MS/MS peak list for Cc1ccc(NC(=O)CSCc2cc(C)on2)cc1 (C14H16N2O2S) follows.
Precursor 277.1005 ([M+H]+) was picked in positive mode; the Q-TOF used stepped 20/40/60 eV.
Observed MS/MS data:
96.0448  105
97.0110  196
100.0219  95
108.0810  97
142.0326  999
170.0277  397
